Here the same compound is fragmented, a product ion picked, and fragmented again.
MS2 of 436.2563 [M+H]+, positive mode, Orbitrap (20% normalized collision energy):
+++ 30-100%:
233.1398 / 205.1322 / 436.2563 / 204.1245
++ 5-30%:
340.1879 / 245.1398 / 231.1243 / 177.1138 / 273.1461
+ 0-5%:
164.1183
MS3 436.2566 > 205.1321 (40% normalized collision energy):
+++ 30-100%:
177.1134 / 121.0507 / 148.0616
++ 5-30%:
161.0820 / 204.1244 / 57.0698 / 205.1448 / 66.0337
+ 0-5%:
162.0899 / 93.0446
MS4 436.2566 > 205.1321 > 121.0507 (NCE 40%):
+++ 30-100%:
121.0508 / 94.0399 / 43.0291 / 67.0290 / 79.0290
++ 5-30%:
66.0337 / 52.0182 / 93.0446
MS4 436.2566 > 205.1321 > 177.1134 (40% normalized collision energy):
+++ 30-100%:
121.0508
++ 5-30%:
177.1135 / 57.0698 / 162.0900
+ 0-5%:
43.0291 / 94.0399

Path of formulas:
C22H30N9O+ -(C12H15N4O)-> C10H15N5+ -(C5H10N)-> C5H5N4+
C22H30N9O+ -(C12H15N4O)-> C10H15N5+ -(CH2N)-> C9H13N4+
Formula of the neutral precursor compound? C22H29N9O. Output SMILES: CN(C(=O)c1ccc(N2CCCC2)nn1)C1CN(c2ccc3nnc(C(C)(C)C)n3n2)C1.
